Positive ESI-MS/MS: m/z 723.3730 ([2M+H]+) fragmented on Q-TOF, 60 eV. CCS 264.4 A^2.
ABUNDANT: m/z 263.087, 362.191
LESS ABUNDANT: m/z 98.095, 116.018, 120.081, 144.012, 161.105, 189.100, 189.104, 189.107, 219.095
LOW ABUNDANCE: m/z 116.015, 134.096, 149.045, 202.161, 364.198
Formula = C19H27N3O2S
Smiles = CC1CCN(Cc2ccc(CNC(=O)CN3CSCC3=O)cc2)CC1
